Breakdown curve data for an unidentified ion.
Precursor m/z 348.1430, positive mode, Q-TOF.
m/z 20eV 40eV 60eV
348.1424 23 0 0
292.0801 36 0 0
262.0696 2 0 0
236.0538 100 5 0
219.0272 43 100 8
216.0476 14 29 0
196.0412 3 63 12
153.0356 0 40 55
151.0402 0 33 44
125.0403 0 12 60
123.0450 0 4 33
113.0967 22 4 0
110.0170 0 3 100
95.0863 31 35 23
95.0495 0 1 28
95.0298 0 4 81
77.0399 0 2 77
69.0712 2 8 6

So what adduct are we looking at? [M+H]+. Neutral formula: C16H20F3NO4. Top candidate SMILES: COc1ccc(OC(F)(F)F)c(C(=O)NC2CCOC(C)(C)C2)c1.
